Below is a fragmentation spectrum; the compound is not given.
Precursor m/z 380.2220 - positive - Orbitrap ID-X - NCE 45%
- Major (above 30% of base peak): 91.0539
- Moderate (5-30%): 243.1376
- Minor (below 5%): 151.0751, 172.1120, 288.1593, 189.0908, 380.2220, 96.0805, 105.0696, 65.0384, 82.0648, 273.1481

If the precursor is [M+H]+, then M = 380.2220 - 1.0073 = 379.2147 Da.
Note: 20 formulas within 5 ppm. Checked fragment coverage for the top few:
C24H29NO3 -0.1 ppm, 100%
C17H29N7OS -1.9 ppm, 100%
C19H30ClN5O +2.2 ppm, 100%
C18H30N5O2P +2.7 ppm, 100%
Equal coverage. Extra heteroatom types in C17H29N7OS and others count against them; C24H29NO3 stands (-0.1 ppm, RDBE 11).
Top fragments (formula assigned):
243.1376 C16H19O2+, loss of C8H11NO
151.0751 C9H11O2+, loss of C15H19NO
91.0539 C7H7+, loss of C17H23NO3; benzyl/tropylium
The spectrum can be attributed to donepezil, C24H29NO3, COc1cc2c(cc1OC)C(=O)C(CC1CCN(Cc3ccccc3)CC1)C2.
Isomers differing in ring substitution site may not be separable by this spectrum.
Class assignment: Piperidines / Benzylpiperidines
